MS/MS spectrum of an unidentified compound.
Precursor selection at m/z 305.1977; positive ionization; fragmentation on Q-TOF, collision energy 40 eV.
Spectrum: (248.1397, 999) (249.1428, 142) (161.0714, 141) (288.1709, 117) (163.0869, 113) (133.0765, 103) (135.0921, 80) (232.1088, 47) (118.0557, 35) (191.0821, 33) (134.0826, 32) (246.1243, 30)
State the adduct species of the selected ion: [M+H]+
Neutral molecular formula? C16H24N4O2
Substructures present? amide, secondary amine, pyridine, piperazine, morpholine
Structure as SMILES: CC1CN(c2cc(C(=O)N3CCOCC3)ccn2)CC(C)N1
